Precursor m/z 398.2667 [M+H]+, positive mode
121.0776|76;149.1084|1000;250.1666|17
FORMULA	C21H31N7O
FRAGMENTS	149.1084 C9H13N2+; 121.0776 C7H9N2+
SMILES	CNC(=O)c1nc(C)c(C)c(N2CCC(NCc3c4c(nn3C)CCCC4)C2)n1
INSTRUMENT	Bruker timsTOF Pro 2
COLLISION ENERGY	40 eV
CCS	193.5
